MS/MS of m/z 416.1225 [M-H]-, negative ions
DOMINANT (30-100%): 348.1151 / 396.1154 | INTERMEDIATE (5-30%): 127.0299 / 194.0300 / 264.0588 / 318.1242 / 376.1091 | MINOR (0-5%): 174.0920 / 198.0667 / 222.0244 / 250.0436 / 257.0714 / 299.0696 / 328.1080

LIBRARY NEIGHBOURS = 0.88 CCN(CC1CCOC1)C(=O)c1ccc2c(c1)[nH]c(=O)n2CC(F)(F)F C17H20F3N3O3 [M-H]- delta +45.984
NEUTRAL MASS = 417.1300
CANDIDATE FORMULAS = C21H18F3N3O3 (-0.6 ppm), C26H24ClNS (-4.8 ppm), C29H17F2N (-7.5 ppm); 178 CHNOPSFCl formulas within 10 ppm
FORMULA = C21H18F3N3O3
FRAGMENTS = 396.1154 C21H16F2N3O3-; 348.1151 C20H15FN3O2-; 318.1242 C19H16N3O2-
SMILES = CCN(Cc1cc2ccccc2o1)C(=O)c1ccc2[nH]c(=O)n(CC(F)(F)F)c2c1
INSTRUMENT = Bruker timsTOF Pro 2
COLLISION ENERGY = 40 eV
CCS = 200.4
